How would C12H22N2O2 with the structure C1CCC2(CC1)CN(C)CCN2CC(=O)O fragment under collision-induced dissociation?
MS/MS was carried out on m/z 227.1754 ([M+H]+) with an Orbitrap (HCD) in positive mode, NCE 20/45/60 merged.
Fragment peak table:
Major (> 30 %)	56.0494 [C3H6N+]	227.1757 [C12H23N2O2+]
Moderate (5–30 %)	44.0494 [C2H6N+]	58.0650 [C3H8N+]	67.0540 [C5H7+]	95.0854 [C7H11+]	102.0549 [C4H8NO2+]	126.1277 [C8H16N+]	152.1435 [C10H18N+]
Minor (≤ 5 %)	55.0541 [C4H7+]	93.0698 [C7H9+]
